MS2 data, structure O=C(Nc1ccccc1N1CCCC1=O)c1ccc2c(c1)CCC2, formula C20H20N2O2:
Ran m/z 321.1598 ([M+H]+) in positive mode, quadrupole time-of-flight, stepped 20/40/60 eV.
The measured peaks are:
- 91.054 / 10 [C7H7+]
- 115.055 / 22 [C9H7+]
- 117.070 / 27 [C9H9+]
- 145.065 / 100 [C10H9O+]
- 159.092 / 8 [C10H11N2+]
CCS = 177.5
